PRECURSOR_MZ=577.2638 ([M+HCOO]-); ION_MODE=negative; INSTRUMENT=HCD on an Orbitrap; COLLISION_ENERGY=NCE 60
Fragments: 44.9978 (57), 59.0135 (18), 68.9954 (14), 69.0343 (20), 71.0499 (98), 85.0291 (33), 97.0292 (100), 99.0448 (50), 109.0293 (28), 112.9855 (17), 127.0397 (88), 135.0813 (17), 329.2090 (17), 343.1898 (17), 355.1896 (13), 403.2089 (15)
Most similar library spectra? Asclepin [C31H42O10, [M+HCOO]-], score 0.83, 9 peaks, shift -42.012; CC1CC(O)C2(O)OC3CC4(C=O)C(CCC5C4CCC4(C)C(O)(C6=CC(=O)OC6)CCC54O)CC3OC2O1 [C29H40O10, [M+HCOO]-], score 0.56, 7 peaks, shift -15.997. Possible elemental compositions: C24H41ClN4O7 (-1.5 ppm), C30H39ClF2N2O2 (-2.3 ppm), C29H40O9 (-3.1 ppm), C19H37N10O6P (+3.9 ppm), C26H40F3N2O4P (-4.1 ppm); 141 CHNOPSFCl formulas within 5 ppm. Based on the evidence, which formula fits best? C29H40O9. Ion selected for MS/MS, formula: C30H41O11-. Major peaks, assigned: 127.0397 C6H7O3-; 97.0292 C5H5O2-; 71.0499 C4H7O-. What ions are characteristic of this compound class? 59.0135 = acetate or sugar cross-ring ion. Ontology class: Steroid lactones. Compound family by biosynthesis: Terpenoids / Steroids / Cardenolides. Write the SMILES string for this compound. CC1CC(O)C2(O)OC3CC4(C=O)C(CCC5C4CCC4(C)C(C6=CC(=O)OC6)CCC54O)CC3OC2O1. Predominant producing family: Apocynaceae.
